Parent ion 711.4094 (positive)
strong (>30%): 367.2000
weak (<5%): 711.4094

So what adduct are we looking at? [2M+Na]+
Elemental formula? C20H28N2O3
Which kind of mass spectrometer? Bruker timsTOF Pro 2
Which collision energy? 20/40/60 eV combined
Collision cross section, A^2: 280.2
